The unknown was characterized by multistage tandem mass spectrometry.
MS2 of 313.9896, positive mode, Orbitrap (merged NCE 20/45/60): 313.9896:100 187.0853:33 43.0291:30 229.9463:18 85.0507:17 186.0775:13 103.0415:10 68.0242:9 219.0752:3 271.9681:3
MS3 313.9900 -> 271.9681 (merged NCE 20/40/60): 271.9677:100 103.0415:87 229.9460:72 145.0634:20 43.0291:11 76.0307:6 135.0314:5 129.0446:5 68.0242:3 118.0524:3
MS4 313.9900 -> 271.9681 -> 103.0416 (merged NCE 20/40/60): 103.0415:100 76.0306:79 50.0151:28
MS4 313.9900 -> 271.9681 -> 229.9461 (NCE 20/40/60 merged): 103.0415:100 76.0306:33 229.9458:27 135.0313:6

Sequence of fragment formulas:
C9H9IN5+ -(CH2N2)-> C8H7IN3+ -(CH2N2)-> C7H5IN+
{"adduct": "[M+H]+", "formula": "C9H8IN5", "smiles": "Nc1nc(N)nc(-c2ccc(I)cc2)n1"}
